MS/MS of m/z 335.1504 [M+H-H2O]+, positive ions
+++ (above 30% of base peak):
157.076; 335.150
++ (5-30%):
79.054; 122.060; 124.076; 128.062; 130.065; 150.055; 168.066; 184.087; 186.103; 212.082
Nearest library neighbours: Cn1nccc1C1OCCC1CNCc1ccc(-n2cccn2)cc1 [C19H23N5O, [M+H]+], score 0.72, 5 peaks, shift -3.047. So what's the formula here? C19H20N4O3. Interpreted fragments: 186.103 C11H12N3+; 157.076 C10H9N2+; 122.060 C7H8NO+. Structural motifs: amide; alcohol; benzene ring; pyrazole. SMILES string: O=C(NCC(O)c1ccc(-n2cccn2)cc1)c1noc2c1CCCC2. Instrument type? Orbitrap ID-X. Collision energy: NCE 20/30/60 merged.
